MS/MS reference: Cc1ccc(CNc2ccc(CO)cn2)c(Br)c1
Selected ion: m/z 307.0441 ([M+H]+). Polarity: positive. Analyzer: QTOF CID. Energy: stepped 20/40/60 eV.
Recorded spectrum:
pic 182.9815 / 100
pic 307.0444 / 27
pic 104.0631 / 20
pic 103.0551 / 9
pic 78.0474 / 6
pic 107.0615 / 5
CCS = 161.6
